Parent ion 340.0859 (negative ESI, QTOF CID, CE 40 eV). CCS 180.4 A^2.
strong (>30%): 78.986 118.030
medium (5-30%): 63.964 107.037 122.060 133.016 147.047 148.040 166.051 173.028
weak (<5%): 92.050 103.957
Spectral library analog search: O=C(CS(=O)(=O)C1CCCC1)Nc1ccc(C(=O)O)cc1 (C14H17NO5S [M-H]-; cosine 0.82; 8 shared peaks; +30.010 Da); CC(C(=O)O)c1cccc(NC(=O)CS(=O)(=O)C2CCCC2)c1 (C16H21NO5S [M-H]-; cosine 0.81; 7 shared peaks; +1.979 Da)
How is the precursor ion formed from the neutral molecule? [M-H]-
Composition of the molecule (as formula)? C15H19NO6S
Major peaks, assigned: 173.028 C7H9O3S-, 148.040 C8H6NO2-, 147.047 C6H11O2S-, 118.030 C7H4NO-, 78.986 CH3O2S-
Functional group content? carboxylic acid; amide; sulfone; methoxy; benzene ring
Identify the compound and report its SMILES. COc1cc(NC(=O)CS(=O)(=O)C2CCCC2)ccc1C(=O)O
Compound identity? 4-[2-(cyclopentanesulfonyl)acetamido]-2-methoxybenzoic acid
